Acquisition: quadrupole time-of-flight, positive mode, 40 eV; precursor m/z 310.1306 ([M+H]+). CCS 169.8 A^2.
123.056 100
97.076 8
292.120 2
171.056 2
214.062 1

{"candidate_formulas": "C16H15N5O2 (+2.4 ppm), C8H20ClN9S (-5.7 ppm), C9H20FN7S2 (+8.9 ppm), C11H13F2N9 (-9.3 ppm); 31 CHNOPSFCl formulas within 10 ppm", "formula": "C16H15N5O2", "fragments": "123.056 C6H7N2O+, 97.076 C5H9N2+", "smiles": "Cc1nn(C)cc1C(=O)Nc1cccc(Oc2cccnn2)c1", "name": "1,3-dimethyl-N-[3-(pyridazin-3-yloxy)phenyl]-1H-pyrazole-4-carboxamide"}
